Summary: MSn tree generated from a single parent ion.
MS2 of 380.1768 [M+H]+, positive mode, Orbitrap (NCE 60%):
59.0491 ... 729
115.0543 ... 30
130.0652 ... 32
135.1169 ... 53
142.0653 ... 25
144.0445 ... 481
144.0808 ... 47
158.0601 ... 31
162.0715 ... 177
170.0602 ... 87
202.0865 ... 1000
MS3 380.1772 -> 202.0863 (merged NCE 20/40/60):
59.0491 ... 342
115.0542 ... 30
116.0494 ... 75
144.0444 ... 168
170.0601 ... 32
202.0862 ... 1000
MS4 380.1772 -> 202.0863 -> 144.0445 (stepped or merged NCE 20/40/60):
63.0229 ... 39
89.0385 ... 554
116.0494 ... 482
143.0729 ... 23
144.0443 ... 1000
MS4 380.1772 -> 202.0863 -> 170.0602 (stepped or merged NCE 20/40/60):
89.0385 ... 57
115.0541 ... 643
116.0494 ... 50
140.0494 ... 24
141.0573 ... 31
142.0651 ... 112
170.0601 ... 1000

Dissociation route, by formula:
C22H23FN3O2+ -(C10H11FN2)-> C12H12NO2+ -(C3H6O)-> C9H6NO+
C22H23FN3O2+ -(C10H11FN2)-> C12H12NO2+ -(CH4O)-> C11H8NO+
- What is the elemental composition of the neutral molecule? C22H22FN3O2
- Assigned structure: COCCn1cc(C(=O)NCCc2c[nH]c3ccc(F)cc23)c2ccccc21
